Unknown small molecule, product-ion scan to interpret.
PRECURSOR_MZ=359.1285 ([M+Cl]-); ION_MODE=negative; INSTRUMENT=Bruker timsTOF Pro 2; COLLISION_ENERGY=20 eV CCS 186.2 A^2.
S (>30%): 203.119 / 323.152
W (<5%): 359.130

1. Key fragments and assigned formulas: 323.152 C18H19N4O2-, 203.119 C12H15N2O-
2. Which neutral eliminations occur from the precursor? ClH (hydrogen chloride) to 323.152
3. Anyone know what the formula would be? C18H20N4O2
4. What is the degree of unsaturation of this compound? 11
5. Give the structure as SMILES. O=C(Nc1ccccc1)C1CCCN(C(=O)Nc2ccncc2)C1
